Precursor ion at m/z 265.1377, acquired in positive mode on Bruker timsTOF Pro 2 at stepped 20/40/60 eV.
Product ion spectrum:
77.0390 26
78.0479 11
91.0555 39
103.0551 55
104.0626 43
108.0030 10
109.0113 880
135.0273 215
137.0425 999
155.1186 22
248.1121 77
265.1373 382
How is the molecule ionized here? [M+H]+
Neutral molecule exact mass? 264.1296
Formula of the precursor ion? C14H21N2OS+
Propose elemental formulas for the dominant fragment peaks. 248.1121 C14H18NOS+; 137.0425 C8H9S+; 135.0273 C8H7S+; 109.0113 C6H5S+; 91.0555 C7H7+
Label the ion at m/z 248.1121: C14H18NOS+
What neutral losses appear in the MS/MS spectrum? H3N (ammonia) to 248.1121
Indicative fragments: 77.0390 = phenyl
Formula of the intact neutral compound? C14H20N2OS
Double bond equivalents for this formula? 6
Which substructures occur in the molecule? amide, tertiary amine, thioether, benzene ring, piperidine
What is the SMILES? NC(=O)C1CCN(CCSc2ccccc2)CC1
